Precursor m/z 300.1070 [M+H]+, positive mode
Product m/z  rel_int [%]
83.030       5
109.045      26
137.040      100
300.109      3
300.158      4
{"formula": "C14H18FNO3S", "diagnostic_ions": "109.045 = fluorobenzyl", "smiles": "Cc1ccc(C(=O)N2CCS(=O)(=O)C(C)(C)C2)c(F)c1", "instrument": "Bruker timsTOF Pro 2", "collision_energy": "20/40/60 eV combined", "ccs": "164.8"}
